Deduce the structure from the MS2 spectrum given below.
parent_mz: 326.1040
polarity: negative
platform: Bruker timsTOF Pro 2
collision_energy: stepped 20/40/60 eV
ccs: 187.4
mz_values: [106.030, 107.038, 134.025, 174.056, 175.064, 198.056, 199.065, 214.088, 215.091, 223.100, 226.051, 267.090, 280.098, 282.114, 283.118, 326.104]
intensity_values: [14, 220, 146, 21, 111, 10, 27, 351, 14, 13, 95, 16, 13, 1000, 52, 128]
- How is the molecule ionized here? [M-H]-
- Give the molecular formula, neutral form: C18H17NO5
- What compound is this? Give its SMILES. COc1cccc(Oc2ccc(NC(=O)C3(C(=O)O)CC3)cc2)c1
- What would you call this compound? 1-{[4-(3-methoxyphenoxy)phenyl]carbamoyl}cyclopropane-1-carboxylic acid
